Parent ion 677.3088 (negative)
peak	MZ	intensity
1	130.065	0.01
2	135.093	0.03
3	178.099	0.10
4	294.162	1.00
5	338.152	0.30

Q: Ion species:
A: [2M-H]-
Q: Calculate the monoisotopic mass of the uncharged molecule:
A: 339.1583
Q: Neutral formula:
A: C19H21N3O3
Q: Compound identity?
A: 3-[4-methyl-2-(propan-2-yl)pyrimidine-5-amido]-2,3-dihydro-1H-indene-1-carboxylic acid
Q: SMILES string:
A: Cc1nc(C(C)C)ncc1C(=O)NC1CC(C(=O)O)c2ccccc21
Q: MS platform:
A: Bruker timsTOF Pro 2
Q: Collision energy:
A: 40 eV
Q: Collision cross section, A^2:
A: 252.5
